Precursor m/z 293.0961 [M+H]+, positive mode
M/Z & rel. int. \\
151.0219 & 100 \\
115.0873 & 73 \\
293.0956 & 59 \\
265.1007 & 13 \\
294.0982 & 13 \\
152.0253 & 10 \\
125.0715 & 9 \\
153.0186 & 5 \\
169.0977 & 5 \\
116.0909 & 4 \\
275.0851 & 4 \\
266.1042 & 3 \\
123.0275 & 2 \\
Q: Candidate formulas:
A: C14H16N2O3S (+2.3 ppm), C12H18F2N2S2 (+3.0 ppm), C9H17ClN6OS (+5.2 ppm), C8H19Cl2FN4O2 (+6.6 ppm), C9H16F4N2O2S (+6.7 ppm); 46 CHNOPSFCl formulas within 10 ppm
Q: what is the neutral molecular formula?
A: C14H16N2O3S
Q: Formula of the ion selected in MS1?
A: C14H17N2O3S+
Q: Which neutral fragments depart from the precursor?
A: CO (carbon monoxide) to 265.1007
Q: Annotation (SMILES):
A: O1c2ccccc2SCC1C(=O)NC1CCN(C)C1=O
Q: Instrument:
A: Bruker timsTOF Pro 2
Q: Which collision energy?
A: 20 eV
Q: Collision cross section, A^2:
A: 163.0
